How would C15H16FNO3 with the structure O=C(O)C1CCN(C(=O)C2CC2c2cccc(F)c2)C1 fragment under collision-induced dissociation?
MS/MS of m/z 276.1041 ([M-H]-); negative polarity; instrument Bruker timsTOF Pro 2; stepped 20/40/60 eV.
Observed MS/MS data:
[
115.054: 32 "C9H7-"
133.045: 32 "C9H6F-"
135.061: 314 "C9H8F-"
178.067: 105 "C10H9FNO-"
232.114: 956 "C14H15FNO-"
276.104: 999 "C15H15FNO3-"
]
Ion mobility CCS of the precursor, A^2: 178.8
